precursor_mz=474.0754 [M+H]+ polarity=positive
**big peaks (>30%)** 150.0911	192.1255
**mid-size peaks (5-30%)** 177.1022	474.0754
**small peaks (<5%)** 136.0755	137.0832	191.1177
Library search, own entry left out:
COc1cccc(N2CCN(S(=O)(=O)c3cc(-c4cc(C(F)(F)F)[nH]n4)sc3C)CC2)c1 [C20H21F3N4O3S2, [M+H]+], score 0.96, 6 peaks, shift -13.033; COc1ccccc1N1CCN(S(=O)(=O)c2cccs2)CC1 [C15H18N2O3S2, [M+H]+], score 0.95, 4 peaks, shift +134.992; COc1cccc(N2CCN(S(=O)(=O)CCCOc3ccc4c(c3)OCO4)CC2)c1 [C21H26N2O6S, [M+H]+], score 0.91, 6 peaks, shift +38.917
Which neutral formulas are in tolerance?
C15H22F6NO3PS2 (-0.4 ppm), C12H15F4N9O3S2 (+1.2 ppm), C19H18F3N3O4S2 (-2.0 ppm), C18H21Cl2N5O4S (-2.1 ppm); 196 CHNOPSFCl formulas within 5 ppm
What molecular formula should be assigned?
C19H18F3N3O4S2
Which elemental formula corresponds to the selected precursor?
C19H19F3N3O4S2+
What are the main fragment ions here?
192.1255 C11H16N2O+, 191.1177 C11H15N2O+, 177.1022 C10H13N2O+, 150.0911 C9H12NO+, 136.0755 C8H10NO+
Sum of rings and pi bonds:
11
Which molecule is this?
1-(3-METHOXYPHENYL)-4-({4-[5-(TRIFLUOROMETHYL)-1,2-OXAZOL-3-YL]THIOPHEN-2-YL}SULFONYL)PIPERAZINE
Suggested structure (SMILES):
COc1cccc(N2CCN(S(=O)(=O)c3cc(-c4cc(C(F)(F)F)on4)cs3)CC2)c1
MS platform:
Orbitrap ID-X
Energy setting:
NCE 30
